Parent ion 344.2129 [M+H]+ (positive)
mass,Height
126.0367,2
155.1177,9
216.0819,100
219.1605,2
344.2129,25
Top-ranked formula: C20H26FN3O. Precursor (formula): C20H27FN3O+. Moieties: amide; tertiary amine; benzene ring; piperazine; aryl fluoride. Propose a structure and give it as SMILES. C1CN(C(=O)c2cc(-c3ccc(F)cc3)cn2CC)CCN1CCC. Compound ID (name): 1-[1-ETHYL-4-(4-FLUOROPHENYL)-1H-PYRROLE-2-CARBONYL]-4-PROPYLPIPERAZINE. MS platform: Orbitrap ID-X. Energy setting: 20% (normalized).
